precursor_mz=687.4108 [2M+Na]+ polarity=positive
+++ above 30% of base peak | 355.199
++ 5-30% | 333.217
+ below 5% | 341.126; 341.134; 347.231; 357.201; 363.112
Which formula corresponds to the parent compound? C19H28N2O3
What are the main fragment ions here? 355.199 C19H28N2NaO3+
Which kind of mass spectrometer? Bruker timsTOF Pro 2
Energy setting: 20 eV
CCS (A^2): 261.0
